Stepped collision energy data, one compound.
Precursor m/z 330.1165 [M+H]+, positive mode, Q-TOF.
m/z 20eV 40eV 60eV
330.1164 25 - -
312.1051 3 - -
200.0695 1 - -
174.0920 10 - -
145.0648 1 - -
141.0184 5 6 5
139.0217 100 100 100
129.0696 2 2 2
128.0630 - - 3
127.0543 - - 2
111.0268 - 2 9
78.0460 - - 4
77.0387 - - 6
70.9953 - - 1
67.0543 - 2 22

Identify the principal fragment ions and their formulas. 174.0920 C11H12NO+, 139.0217 C7H7OS+. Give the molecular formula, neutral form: C18H19NO3S. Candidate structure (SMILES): Cc1cc(C(=O)N2CC(C(=O)O)C(c3ccccc3)C2)sc1C.
